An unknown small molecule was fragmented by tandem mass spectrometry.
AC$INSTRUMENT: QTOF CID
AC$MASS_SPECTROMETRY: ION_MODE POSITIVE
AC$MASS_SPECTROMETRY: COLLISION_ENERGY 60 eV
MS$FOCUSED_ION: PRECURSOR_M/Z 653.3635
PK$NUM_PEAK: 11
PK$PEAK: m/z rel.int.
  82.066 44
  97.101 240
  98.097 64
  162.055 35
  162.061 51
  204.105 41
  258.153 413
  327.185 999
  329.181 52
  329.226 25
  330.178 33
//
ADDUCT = [2M+H]+
FORMULA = C15H26N4O2S
SMILES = O=S(=O)(CCC1CCCC1)N1CCCC(Cn2cncn2)C1
